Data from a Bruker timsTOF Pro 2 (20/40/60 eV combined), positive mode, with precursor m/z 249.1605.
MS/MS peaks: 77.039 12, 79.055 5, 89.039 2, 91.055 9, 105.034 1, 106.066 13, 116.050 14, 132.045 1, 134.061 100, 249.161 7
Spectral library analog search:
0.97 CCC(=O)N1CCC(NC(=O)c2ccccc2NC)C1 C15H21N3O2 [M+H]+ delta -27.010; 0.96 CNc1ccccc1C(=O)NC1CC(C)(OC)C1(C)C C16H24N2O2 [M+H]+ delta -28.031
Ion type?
[M+H]+
Monoisotopic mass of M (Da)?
248.1525
Top-ranked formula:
C14H20N2O2
Fragment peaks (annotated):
134.061 C8H8NO+, 116.050 C8H6N+, 106.066 C7H8N+, 91.055 C7H7+, 77.039 C6H5+
Fingerprint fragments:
77.039 = phenyl
Functional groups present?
amide, aniline nitrogen, benzene ring
Compound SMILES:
c1ccc(C(=O)NCC2CCCOC2)c(NC)c1
